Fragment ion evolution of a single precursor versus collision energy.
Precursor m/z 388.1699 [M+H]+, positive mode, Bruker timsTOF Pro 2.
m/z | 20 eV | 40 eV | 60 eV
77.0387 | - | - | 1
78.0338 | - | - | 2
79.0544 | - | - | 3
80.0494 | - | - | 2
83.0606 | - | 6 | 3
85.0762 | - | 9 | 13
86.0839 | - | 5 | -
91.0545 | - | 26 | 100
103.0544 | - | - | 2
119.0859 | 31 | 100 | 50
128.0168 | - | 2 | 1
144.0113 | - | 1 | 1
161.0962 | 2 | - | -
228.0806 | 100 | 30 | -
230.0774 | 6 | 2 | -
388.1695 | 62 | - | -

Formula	C20H25N3O3S
Smiles	CC(C)(CC(=O)N1CCN(S(=O)(=O)c2cccnc2)CC1)c1ccccc1
